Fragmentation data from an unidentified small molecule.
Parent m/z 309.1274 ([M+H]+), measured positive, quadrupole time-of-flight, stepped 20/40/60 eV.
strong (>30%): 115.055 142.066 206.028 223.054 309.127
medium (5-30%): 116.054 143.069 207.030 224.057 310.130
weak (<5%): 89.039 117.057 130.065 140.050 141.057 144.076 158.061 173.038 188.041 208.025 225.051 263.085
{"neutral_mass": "308.1195", "precursor_ion": "C15H21N2O3S+", "fragments": "223.054 C10H11N2O2S+, 206.028 C10H8NO2S+, 142.066 C10H8N+, 140.050 C10H6N+", "formula": "C15H20N2O3S", "rdbe": "7", "groups": "alcohol, sulfonamide, benzene ring, pyridine", "smiles": "CCC(CCO)NS(=O)(=O)c1cccc2ccc(C)nc12"}
